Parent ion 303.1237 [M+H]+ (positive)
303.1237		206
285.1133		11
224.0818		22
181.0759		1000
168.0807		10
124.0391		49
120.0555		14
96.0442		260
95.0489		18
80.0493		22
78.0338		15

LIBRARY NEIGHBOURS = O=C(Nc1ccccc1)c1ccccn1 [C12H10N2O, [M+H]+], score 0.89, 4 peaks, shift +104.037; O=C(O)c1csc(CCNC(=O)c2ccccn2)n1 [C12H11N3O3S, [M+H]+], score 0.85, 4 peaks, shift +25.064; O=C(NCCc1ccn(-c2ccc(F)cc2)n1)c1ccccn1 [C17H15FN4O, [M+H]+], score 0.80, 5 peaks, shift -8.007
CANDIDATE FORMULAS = C10H24ClN2O4P (+0.7 ppm), C18H14N4O (-1.1 ppm), C15H15FN4O2 (-4.9 ppm); 22 CHNOPSFCl formulas within 5 ppm
FORMULA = C18H14N4O
FRAGMENTS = 181.0759 C12H9N2+
SMILES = O=C(NN=C(c1ccccc1)c1ccccn1)c1ccccn1
NAME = N'-[phenyl(2-pyridinyl)methylene]-2-pyridinecarbohydrazide
INSTRUMENT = Orbitrap ID-X
COLLISION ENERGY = NCE 30%
